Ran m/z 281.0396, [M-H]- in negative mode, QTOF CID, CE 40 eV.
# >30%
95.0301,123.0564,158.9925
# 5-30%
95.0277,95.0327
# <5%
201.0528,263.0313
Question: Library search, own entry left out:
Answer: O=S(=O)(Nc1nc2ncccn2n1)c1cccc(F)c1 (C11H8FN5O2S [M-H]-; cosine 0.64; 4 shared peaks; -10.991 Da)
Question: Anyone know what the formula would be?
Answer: C12H11FN2O3S
Question: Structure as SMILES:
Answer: Cn1cccc(NS(=O)(=O)c2ccc(F)cc2)c1=O
